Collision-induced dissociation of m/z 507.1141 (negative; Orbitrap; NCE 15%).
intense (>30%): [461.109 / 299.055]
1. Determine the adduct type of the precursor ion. [M+HCOO]-
2. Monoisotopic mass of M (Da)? 462.1162
3. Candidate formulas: C22H22O11 (-0.7 ppm), C16H27Cl2F2N4O3P (-1.5 ppm), C19H28ClF4O2PS (-2.9 ppm), C15H18F3N8O4P (+3.9 ppm); 181 CHNOPSFCl formulas within 5 ppm
4. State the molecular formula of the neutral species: C22H22O11
5. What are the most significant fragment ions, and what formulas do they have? 461.109 C22H21O11-, 299.055 C16H11O6-
6. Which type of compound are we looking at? Phenylpropanoids and polyketides / Isoflavonoids
7. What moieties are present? phenol, alcohol, methoxy, glycoside, benzene ring
8. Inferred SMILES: COc1c(OC2OC(CO)C(O)C(O)C2O)cc2occ(-c3ccc(O)cc3)c(=O)c2c1O
9. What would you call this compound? Tectoridin
